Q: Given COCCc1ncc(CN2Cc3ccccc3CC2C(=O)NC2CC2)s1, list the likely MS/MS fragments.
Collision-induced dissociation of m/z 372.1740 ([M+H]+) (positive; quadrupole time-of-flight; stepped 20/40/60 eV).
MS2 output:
• [98.007, 2] <C4H4NS+>
• [124.023, 25] <C6H6NS+>
• [126.038, 8] <C6H8NS+>
• [130.066, 11] <C9H8N+>
• [132.082, 23] <C9H10N+>
• [156.049, 100] <C7H10NOS+>
• [158.064, 4] <C7H12NOS+>
• [215.119, 12] <C13H15N2O+>
• [217.134, 21] <C13H17N2O+>
• [229.134, 5] <C14H17N2O+>
• [287.122, 27] <C16H19N2OS+>
• [372.175, 41] <C20H26N3O2S+>
